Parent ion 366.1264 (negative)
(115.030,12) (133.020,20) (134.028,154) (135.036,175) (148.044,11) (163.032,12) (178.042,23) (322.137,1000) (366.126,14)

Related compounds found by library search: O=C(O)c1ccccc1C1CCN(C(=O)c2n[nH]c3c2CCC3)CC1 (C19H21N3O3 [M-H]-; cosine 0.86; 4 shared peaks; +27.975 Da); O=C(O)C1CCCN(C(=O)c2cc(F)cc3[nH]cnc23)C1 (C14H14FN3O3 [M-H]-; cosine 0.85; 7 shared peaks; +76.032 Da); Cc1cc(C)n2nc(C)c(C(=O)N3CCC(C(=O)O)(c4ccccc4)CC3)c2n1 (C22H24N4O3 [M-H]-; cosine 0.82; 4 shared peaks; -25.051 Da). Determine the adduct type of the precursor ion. [M-H]-. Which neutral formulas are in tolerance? C20H18FN3O3 (+1.2 ppm), C11H25Cl2F2N5O2 (-4.5 ppm), C11H22ClN7O5 (-9.3 ppm); 93 CHNOPSFCl formulas within 10 ppm. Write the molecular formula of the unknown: C20H18FN3O3. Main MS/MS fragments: 322.137 C19H17FN3O-; 135.036 C7H4FN2-; 134.028 C7H3FN2-. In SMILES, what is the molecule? O=C(c1cc(F)cc2[nH]cnc12)N1CCC(C(=O)O)(c2ccccc2)CC1. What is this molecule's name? 1-(6-fluoro-1H-1,3-benzodiazole-4-carbonyl)-4-phenylpiperidine-4-carboxylic acid. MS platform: Bruker timsTOF Pro 2. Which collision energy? stepped 20/40/60 eV. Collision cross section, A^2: 191.8.
